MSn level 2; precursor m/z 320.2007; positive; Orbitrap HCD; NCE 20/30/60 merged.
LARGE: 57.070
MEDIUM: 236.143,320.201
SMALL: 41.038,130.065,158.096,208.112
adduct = [M+H-H2O]+
neutral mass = 337.2042
precursor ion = C22H26NO+
fragments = 236.143 C17H18N+; 57.070 C4H9+
diagnostic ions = 57.070 = butyl cation
formula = C22H27NO2
rdbe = 10
groups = amide, alcohol, benzene ring, pyrrolidine
smiles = CC(C)(C)C(=O)N1CCCC1C(O)(c1ccccc1)c1ccccc1
